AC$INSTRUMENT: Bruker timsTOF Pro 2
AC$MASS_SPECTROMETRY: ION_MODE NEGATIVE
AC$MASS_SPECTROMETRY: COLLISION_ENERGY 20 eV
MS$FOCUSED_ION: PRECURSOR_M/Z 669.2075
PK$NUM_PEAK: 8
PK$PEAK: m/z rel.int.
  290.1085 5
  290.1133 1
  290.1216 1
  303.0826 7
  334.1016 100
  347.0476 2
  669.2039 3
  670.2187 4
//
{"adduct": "[2M-H]-", "neutral_mass": "335.1081", "formula": "C16H15F2N3O3"}
